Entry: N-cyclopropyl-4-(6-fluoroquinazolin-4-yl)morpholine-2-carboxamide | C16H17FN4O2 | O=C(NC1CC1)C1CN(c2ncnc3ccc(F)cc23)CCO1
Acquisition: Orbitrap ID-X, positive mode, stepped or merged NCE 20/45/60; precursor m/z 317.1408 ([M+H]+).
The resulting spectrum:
Strong [30-100%]: 163.067, 190.077 [C10H9FN3+], 232.088 [C12H11FN3O+], 317.141 [C16H18FN4O2+]. Medium [5-30%]: 176.062 [C9H7FN3+], 188.062 [C10H7FN3+]. Weak [0-5%]: 149.051 [C8H6FN2+], 204.057 [C10H7FN3O+].
